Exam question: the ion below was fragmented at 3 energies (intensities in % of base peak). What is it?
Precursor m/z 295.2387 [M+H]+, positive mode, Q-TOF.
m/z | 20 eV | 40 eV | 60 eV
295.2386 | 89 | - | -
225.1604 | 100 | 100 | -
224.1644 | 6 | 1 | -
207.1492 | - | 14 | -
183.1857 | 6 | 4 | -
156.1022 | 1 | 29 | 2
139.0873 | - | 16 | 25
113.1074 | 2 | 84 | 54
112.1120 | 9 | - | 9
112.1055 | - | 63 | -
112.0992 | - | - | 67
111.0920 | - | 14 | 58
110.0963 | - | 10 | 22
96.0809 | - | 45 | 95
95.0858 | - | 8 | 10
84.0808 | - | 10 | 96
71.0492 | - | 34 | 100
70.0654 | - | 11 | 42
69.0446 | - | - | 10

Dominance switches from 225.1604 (C12H21N2O2+) to 71.0492 (C4H7O+) across the collision energy range.
Q: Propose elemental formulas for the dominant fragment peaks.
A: 225.1604 C12H21N2O2+; 207.1492 C12H19N2O+; 156.1022 C8H14NO2+; 139.0873 C7H11N2O+; 113.1074 C6H13N2+; 112.0992 C6H12N2+; 111.0920 C6H11N2+; 110.0963 C7H12N+
Q: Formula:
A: C17H30N2O2
Q: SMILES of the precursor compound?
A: C1C(N2CCCC2)CC(C(C)C)N1C(=O)CC1CCCO1
Q: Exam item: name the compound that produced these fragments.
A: 2-(oxolan-2-yl)-1-[5'-(propan-2-yl)-[1,3'-bipyrrolidin]-1'-yl]ethan-1-one
